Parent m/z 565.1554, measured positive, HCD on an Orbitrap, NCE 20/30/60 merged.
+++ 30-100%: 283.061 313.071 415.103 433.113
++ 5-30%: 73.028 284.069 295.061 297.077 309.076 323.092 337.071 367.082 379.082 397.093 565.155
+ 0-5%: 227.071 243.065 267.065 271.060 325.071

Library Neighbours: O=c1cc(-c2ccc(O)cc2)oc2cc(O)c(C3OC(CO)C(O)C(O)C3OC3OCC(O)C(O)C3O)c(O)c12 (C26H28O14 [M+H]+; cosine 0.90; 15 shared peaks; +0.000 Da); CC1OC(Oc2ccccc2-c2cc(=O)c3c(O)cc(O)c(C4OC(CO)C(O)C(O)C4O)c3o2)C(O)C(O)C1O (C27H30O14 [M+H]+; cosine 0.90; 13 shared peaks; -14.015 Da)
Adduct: [M+H]+
Formula: C26H28O14
Precursor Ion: C26H29O14+
Fragments: 433.113 C21H21O10+, 313.071 C17H13O6+, 283.061 C16H11O5+
Class: Phenylpropanoids and polyketides > Isoflavonoids > Isoflavonoid C-glycosides
Smiles: O=c1c(-c2ccc(O)cc2)coc2c(C3OC(CO)C(O)C(OC4OCC(O)C(O)C4O)C3O)c(O)cc(O)c12
